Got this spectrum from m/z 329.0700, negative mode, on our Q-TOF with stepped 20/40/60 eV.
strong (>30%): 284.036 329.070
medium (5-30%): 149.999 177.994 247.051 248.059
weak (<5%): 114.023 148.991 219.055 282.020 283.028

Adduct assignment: [M-H]-. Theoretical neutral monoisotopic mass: 330.0771. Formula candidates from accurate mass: C17H15ClN2O3 (+0.5 ppm), C9H12FN8O3P (+5.7 ppm), C10H20ClFN4OS2 (+6.6 ppm); 83 CHNOPSFCl formulas within 10 ppm. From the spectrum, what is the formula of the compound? C17H15ClN2O3. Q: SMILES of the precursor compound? O=c1[nH]c(Cc2ccc(OCCO)cc2)nc2ccc(Cl)cc12.
